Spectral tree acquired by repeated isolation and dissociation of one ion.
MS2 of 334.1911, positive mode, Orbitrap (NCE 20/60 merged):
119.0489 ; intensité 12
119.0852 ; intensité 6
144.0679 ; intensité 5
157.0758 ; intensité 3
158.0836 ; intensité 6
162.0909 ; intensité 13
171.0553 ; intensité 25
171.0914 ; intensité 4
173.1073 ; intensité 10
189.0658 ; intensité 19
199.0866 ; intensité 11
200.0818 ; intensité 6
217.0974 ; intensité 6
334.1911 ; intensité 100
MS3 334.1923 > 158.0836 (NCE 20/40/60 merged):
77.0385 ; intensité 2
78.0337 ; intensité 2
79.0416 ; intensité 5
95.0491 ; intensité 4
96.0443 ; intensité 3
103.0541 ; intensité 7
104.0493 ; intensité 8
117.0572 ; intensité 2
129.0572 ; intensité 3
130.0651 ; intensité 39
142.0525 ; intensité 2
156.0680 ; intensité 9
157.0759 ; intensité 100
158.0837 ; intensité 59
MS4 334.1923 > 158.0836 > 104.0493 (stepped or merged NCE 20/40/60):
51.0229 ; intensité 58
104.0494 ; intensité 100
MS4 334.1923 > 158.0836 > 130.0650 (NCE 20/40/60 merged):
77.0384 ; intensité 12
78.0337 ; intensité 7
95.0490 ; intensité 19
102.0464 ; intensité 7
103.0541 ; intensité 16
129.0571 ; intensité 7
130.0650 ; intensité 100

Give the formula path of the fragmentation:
C21H24N3O+ -(C11H14NO)-> C10H10N2+ -(C3H4N)-> C7H6N+
C21H24N3O+ -(C11H14NO)-> C10H10N2+ -(CH2N)-> C9H8N+
{"adduct": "[M+H]+", "formula": "C21H23N3O", "smiles": "CCn1cc(-c2ccncc2)cc1C(=O)NCc1cc(C)ccc1C", "name": "N-[(2,5-DIMETHYLPHENYL)METHYL]-1-ETHYL-4-(PYRIDIN-4-YL)-1H-PYRROLE-2-CARBOXAMIDE"}
